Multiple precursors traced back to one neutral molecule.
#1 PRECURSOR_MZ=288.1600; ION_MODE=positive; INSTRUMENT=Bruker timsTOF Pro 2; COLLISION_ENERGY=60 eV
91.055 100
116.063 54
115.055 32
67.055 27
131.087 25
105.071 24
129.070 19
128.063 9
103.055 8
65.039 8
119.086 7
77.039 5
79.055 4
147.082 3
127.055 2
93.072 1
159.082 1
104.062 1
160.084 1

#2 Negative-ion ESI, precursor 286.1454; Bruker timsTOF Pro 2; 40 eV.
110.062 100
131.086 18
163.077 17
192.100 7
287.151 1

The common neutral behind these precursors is 287.1527 from 288.1600 as [M+H]+; 287.1527 from 286.1454 as [M-H]-.
FORMULA: C17H21NO3
FRAGMENTS: from the [M+H]+ precursor, 131.087 C10H11+, 116.063 C9H8+, 115.055 C9H7+, 91.055 C7H7+, 67.055 C5H7+
SMILES: Cc1ccccc1CC(CNC(=O)C1CC=CC1)C(=O)O
NAME: 3-[(cyclopent-3-en-1-yl)formamido]-2-[(2-methylphenyl)methyl]propanoic acid
